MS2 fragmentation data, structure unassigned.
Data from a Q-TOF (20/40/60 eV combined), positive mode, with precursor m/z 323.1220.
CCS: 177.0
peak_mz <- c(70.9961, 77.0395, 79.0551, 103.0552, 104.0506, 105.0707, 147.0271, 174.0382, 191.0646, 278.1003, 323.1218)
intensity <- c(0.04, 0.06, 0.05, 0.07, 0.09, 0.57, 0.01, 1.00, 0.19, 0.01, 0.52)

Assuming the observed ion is [M+H]+, M is 323.1220 - 1.0073 = 322.1147 Da.
Taking C19H18N2OS from the 60 candidates at 10 ppm (+2.3 ppm error, RDBE 12).
Fragments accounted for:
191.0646 C10H11N2S+, loss of C9H8O
174.0382 C10H8NS+, loss of C9H11NO
105.0707 C8H9+, loss of C11H10N2OS
104.0506 C7H6N+, loss of C12H13NOS
103.0552 C8H7+, loss of C11H12N2OS
Fragment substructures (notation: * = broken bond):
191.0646 *NCc1csc(-c2ccccc2)n1
174.0382 *Cc1csc(-c2ccccc2)n1
105.0707 *C(C)c1ccccc1
103.0552 *C(C)c1ccccc1
So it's CC(C(=O)NCc1csc(-c2ccccc2)n1)c1ccccc1, which fits C19H18N2OS.
